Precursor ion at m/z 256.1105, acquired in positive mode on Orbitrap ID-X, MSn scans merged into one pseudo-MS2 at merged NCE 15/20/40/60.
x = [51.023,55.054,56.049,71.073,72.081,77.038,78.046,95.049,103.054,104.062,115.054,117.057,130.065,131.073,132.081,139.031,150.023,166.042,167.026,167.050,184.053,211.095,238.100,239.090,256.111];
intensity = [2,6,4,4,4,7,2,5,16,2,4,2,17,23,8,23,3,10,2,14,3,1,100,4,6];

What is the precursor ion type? [M+H]+
Formula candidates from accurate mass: C13H18ClNO2 (+2.4 ppm), C12H18NO3P (+3.1 ppm), C9H11F2N7 (-4.6 ppm); 8 CHNOPSFCl formulas within 5 ppm
Elemental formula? C13H18ClNO2
Double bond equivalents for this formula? 5
Predicted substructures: alcohol; secondary amine; benzene ring; morpholine; aryl chloride
Give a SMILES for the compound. C1(C)NC(C)(C)COC1(O)c1cccc(Cl)c1
Assigned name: Radafaxine
